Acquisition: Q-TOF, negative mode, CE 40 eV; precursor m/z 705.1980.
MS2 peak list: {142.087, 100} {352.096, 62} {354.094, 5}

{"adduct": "[2M-H]-", "formula": "C17H20ClNO5", "smiles": "C(=O)(Cc1cc(Cl)c2c(c1)OCCO2)N1CC(C(=O)O)CCC1C"}
